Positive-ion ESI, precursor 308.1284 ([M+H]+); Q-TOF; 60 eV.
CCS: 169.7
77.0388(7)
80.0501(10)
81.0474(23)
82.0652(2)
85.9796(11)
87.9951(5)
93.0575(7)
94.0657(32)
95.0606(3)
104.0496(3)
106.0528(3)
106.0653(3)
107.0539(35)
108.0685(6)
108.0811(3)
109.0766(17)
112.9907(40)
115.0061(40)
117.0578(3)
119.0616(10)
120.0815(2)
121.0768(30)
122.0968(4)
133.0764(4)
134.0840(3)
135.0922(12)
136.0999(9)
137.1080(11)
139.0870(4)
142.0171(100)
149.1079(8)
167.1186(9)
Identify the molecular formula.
C14H18ClN5O
Assigned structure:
CCn1cc(C2OCCC2CNc2ncc(Cl)cn2)cn1
